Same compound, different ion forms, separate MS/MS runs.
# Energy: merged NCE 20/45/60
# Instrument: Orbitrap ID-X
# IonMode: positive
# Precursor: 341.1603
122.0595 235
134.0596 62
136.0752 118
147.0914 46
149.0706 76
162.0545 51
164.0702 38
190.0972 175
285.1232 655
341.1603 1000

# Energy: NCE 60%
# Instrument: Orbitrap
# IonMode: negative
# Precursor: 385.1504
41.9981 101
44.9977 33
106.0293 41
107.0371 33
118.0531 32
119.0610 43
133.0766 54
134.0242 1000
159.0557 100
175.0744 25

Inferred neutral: 340.1530 from 341.1603 as [M+H]+, 340.1522 from 385.1504 as [M+HCOO]-
1. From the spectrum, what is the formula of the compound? C18H20N4O3
2. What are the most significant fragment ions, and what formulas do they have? from the [M+HCOO]- precursor, 159.0557 C9H7N2O-, 134.0242 C7H4NO2-, 133.0766 C8H9N2-, 119.0610 C7H7N2-, 41.9981 CNO-
3. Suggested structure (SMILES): c1cc(NC(=O)Cn2c(C)cc(-c3nnc(C)o3)c2C)ccc1OC
